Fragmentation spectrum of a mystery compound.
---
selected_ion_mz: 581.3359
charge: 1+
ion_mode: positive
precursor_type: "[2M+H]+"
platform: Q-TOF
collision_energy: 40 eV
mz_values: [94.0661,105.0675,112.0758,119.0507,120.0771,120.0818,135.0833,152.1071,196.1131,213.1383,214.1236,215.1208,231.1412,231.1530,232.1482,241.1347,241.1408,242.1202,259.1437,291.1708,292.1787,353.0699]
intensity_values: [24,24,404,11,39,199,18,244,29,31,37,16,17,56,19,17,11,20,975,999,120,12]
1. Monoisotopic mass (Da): 290.1630
2. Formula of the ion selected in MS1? C32H45N4O6+
3. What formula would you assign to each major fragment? 291.1708 C16H23N2O3+; 259.1437 C15H19N2O2+; 214.1236 C14H16NO+; 213.1383 C14H17N2+; 152.1071 C9H14NO+; 120.0818 C8H10N+; 112.0758 C6H10NO+
4. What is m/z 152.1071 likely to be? C9H14NO+
5. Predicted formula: C16H22N2O3
6. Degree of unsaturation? 7
7. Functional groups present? amide; methoxy; secondary amine; benzene ring; pyrrolidine
8. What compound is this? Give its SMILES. COCc1ccccc1CNC(=O)C1CC2OCCC2N1
